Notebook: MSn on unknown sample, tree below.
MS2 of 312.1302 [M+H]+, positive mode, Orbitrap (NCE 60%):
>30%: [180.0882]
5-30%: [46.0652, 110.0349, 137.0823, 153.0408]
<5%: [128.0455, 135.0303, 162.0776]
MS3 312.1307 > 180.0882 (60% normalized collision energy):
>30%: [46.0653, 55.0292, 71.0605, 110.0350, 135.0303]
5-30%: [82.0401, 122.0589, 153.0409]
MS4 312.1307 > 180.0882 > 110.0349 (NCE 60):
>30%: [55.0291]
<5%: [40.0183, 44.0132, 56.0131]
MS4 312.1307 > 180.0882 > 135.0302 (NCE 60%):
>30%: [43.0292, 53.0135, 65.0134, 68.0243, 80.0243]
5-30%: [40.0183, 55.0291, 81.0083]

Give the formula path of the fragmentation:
C12H18N5O5+ -(C5H8O4)-> C7H10N5O+ -(C2H7N)-> C5H3N4O+
What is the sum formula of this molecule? C12H17N5O5. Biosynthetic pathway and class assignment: Carbohydrates > Nucleosides. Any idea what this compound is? N,N-Dimethylguanosine. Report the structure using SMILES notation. CN(C)c1nc(=O)c2ncn(C3OC(CO)C(O)C3O)c2[nH]1. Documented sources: Lactobacillus acidophilus.
